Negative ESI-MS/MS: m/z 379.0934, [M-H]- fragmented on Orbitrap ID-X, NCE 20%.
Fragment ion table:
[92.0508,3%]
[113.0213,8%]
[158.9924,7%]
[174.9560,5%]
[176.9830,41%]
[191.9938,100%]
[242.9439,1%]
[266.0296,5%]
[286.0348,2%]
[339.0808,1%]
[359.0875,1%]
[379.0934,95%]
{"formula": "C18H18F2N2O3S", "smiles": "c1(F)c(F)cccc1S(=O)(=O)N1CCC(C(=O)Nc2ccccc2)CC1"}
